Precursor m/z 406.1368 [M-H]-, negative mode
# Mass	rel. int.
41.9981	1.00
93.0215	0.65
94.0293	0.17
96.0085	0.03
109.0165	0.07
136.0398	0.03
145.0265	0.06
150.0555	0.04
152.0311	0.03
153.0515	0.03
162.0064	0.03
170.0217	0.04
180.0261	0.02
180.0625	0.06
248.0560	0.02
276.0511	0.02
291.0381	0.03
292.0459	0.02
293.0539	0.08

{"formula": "C20H20F3N3O3", "groups": "amide, lactam, benzene ring, pyridine, piperazine, trifluoromethyl", "smiles": "CC(C)Oc1cncc(C(=O)N2CCNC(=O)C2c2ccc(C(F)(F)F)cc2)c1", "instrument": "Orbitrap ID-X", "collision_energy": "NCE 60%"}
